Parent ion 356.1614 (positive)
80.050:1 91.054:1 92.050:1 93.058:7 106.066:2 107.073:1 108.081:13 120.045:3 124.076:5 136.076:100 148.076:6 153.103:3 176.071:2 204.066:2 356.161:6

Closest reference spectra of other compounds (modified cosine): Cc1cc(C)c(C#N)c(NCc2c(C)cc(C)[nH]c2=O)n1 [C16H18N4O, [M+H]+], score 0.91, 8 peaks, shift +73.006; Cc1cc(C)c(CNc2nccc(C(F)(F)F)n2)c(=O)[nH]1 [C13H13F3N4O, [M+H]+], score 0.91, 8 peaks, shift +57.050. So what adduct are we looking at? [M+H]+. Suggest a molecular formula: C19H21N3O4. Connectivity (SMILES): O=C(CN1C(=O)C(C)Oc2ccccc21)NCc1c(C)cc(C)[nH]c1=O. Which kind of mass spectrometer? Bruker timsTOF Pro 2. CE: 20/40/60 eV combined. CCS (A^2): 183.5.
